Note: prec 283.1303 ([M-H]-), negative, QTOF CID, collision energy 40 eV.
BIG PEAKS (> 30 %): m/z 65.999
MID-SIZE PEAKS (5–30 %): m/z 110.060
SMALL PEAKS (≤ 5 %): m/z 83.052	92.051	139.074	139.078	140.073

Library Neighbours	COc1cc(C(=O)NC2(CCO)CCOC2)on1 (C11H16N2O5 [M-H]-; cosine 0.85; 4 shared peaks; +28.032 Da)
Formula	C13H20N2O5
Groups	amide; alcohol; methoxy
Smiles	COc1cc(C(=O)NC(CCO)C2CCOCC2)on1
